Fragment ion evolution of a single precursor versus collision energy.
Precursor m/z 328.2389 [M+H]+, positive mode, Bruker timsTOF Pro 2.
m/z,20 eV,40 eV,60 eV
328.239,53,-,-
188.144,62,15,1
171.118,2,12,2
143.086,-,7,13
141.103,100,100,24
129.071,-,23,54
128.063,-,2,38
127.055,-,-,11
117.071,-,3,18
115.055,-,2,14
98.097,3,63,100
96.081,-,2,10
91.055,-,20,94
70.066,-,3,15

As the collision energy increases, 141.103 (C7H13N2O+) gives way to 98.097 (C6H12N+) as the dominant ion.
1. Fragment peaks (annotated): 188.144 C13H18N+; 171.118 C13H15+; 143.086 C11H11+; 141.103 C7H13N2O+; 129.071 C10H9+; 128.063 C10H8+; 117.071 C9H9+; 115.055 C9H7+
2. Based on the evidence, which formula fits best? C20H29N3O
3. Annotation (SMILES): CN1CCCC(NC(=O)N2C3CCC2CC(c2ccccc2)C3)C1
